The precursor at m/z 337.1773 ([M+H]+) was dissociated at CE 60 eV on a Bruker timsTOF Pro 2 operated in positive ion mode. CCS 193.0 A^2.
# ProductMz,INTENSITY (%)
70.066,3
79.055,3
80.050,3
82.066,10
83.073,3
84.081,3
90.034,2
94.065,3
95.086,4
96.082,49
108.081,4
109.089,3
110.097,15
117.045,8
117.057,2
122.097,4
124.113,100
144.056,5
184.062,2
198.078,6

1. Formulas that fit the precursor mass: C18H20N6O (+0.5 ppm), C16H29ClO5 (-1.0 ppm), C15H29FN2OS2 (-1.5 ppm), C10H21FN8O4 (+9.1 ppm); 41 CHNOPSFCl formulas within 10 ppm
2. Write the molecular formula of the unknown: C18H20N6O
3. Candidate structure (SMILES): c1cnn(-c2ccc(-c3noc(C45CCCN(CCC4)C5)n3)cn2)c1
